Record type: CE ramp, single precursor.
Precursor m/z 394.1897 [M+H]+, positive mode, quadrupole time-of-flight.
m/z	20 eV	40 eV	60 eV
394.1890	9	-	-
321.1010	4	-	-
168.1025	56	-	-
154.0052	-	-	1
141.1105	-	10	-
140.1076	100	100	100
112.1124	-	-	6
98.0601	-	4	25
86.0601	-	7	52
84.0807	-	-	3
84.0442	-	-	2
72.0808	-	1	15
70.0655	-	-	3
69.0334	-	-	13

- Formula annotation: C20H28ClN3O3
- Deduced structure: CCN(CC)C(=O)c1ccc(NC(=O)C(C(C)C)N2CCCC2=O)cc1Cl
